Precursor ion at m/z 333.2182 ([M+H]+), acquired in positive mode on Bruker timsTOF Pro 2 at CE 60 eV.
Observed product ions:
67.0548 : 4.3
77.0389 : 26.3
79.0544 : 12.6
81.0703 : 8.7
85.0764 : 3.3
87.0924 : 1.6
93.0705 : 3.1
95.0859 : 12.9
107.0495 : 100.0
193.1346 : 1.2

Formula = C19H28N2O3
Smiles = O=C(CC1(O)CCCCC1)N1CCN(Cc2cccc(O)c2)CC1
